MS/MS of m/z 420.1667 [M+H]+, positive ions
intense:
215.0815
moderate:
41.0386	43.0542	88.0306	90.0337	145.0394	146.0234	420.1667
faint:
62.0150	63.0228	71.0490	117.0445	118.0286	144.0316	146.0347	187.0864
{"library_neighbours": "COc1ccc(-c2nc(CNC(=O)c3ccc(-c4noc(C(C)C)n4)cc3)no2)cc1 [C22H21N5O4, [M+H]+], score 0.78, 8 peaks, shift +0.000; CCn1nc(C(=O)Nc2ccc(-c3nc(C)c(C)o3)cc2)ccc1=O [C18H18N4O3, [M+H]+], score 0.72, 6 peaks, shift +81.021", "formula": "C22H21N5O4", "smiles": "CC(C)c1nc(-c2ccc(C(=O)NCc3noc(COc4ccccc4)n3)cc2)no1", "name": "N-{[5-(PHENOXYMETHYL)-1,2,4-OXADIAZOL-3-YL]METHYL}-4-[5-(PROPAN-2-YL)-1,2,4-OXADIAZOL-3-YL]BENZAMIDE", "instrument": "Orbitrap ID-X, MSn scans merged into one pseudo-MS2", "collision_energy": "stepped or merged NCE 15/20/40/60"}
